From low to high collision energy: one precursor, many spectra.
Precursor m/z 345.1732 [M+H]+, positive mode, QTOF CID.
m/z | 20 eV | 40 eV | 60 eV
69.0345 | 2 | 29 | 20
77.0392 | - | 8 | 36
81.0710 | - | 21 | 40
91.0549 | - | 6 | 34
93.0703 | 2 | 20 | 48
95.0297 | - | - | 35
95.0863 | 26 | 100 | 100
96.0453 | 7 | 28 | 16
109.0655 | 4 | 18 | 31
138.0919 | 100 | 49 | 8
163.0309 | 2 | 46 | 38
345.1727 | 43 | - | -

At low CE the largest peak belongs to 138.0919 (C8H12NO+); by high CE, 95.0863 (C7H11+) is largest.
- Peak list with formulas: 163.0309 C8H4FN2O+, 138.0919 C8H12NO+, 95.0863 C7H11+, 95.0297 C6H4F+, 93.0703 C7H9+, 81.0710 C6H9+
- What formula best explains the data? C18H21FN4O2
- What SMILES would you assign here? CC(NC(=O)N1CC2C(C1)C2(C)C)c1nc(-c2cccc(F)c2)no1
